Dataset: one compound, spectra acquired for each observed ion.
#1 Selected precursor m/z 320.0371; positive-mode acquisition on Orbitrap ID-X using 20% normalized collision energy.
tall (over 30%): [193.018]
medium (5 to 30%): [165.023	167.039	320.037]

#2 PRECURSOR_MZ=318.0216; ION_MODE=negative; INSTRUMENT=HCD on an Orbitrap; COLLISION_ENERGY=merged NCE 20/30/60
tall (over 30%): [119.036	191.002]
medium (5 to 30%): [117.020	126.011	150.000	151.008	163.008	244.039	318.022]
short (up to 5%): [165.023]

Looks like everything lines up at 319.0298 from 320.0371 as [M+H]+; 319.0289 from 318.0216 as [M-H]- neutral.
1. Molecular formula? C13H10ClN5OS
2. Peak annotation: from the [M+H]+ precursor, 193.018 C7H5N4OS+; 167.039 C6H7N4S+; 165.023 C6H5N4S+
3. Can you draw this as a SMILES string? O=C(CSc1ncnc2nc[nH]c12)Nc1ccccc1Cl
